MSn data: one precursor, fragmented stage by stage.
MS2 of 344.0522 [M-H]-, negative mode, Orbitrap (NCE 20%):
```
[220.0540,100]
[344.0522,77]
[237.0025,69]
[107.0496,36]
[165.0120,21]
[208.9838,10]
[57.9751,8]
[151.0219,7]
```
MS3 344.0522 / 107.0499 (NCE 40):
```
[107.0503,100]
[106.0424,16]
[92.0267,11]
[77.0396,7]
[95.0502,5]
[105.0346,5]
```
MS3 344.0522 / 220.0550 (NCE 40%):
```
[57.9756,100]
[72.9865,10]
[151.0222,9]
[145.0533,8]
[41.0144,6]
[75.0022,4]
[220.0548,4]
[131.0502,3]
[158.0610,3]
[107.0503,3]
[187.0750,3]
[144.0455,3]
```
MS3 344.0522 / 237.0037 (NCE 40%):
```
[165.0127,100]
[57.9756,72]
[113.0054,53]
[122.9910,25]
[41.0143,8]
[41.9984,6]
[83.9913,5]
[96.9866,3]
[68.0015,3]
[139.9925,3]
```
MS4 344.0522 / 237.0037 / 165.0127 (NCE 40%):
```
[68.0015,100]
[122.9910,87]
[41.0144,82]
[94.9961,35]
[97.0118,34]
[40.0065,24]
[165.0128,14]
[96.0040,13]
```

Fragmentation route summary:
C16H14N3O2S2-, minus C9H7N3OS2 gives C7H7O-
C16H14N3O2S2-, minus C6H4OS gives C10H10N3OS-
Question: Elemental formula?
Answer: C16H15N3O2S2
Question: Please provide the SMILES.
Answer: Cc1ccc(OCc2nnc(NC(=O)Cc3cccs3)s2)cc1
